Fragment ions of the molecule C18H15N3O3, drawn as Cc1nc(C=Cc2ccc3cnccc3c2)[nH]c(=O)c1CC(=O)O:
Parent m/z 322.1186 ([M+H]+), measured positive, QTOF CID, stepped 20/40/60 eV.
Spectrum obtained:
HIGH [above 30% of base peak] at m/z 322.1194 [C18H16N3O3+]	181.0764	278.1291 [C17H16N3O+].
MID [5-30%] at m/z 276.1136 [C17H14N3O+]	154.0654 [C11H8N+]	233.1051	248.1186 [C16H14N3+]	98.0605.
Collision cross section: 188.3
